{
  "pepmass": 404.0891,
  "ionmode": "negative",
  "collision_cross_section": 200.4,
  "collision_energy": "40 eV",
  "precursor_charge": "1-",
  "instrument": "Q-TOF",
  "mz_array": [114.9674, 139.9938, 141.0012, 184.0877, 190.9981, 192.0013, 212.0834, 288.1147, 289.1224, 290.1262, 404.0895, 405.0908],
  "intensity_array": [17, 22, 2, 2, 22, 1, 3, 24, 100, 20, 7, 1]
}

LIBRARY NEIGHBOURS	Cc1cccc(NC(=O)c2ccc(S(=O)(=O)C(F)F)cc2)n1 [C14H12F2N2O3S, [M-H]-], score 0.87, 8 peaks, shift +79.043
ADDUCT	[M-H]-
FORMULA	C19H17F2N3O3S
RDBE	12
SMILES	Cc1cc(C)n(-c2cccc(NC(=O)c3ccc(S(=O)(=O)C(F)F)cc3)c2)n1
NAME	4-difluoromethanesulfonyl-N-[3-(3,5-dimethyl-1H-pyrazol-1-yl)phenyl]benzamide
